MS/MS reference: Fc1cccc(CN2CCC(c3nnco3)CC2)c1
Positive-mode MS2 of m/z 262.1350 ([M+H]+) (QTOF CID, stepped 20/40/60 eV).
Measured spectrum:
weak (up to 5%) | 82.0661 [C5H8N+], 152.0826 [C7H10N3O+], 217.1143
medium (5 to 30%) | 83.0301
strong (over 30%) | 109.0453 [C7H6F+], 262.1359 [C14H17FN3O+]
CCS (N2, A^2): 156.1
